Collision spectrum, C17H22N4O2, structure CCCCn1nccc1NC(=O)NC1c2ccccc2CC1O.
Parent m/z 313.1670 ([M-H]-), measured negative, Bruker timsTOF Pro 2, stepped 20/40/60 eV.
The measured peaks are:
    174.0559/1.00 C10H8NO2-
    82.0410/0.41 C3H4N3-
    146.0612/0.37 C9H8NO-
    138.1034/0.15 C7H12N3-
    130.0420/0.04 C7H4N3-
    116.0510/0.03 C8H6N-
    144.0445/0.03 C9H6NO-
    128.0498/0.02 C9H6N-
